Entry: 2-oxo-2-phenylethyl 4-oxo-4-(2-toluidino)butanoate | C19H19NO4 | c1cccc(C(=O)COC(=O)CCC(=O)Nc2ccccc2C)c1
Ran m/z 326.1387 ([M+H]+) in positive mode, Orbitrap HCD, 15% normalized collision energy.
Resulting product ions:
119.0489|0.08 (C8H7O+),190.0860|1.00 (C11H12NO2+),219.0652|0.05 (C12H11O4+)
